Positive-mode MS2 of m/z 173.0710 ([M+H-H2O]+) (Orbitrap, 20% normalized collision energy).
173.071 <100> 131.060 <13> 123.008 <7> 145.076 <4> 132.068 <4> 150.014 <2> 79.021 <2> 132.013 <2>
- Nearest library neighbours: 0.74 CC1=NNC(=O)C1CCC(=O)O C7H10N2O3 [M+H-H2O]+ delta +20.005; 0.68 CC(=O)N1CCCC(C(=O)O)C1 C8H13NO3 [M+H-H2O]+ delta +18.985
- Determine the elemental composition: C10H10N2O2
- Annotate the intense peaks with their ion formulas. 145.076 C9H9N2+, 132.068 C8H8N2+, 131.060 C8H7N2+
- What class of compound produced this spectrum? Organoheterocyclic compounds > Benzimidazoles
- Tentative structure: O=C(O)CCc1nc2ccccc2[nH]1
- Identified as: Procodazole
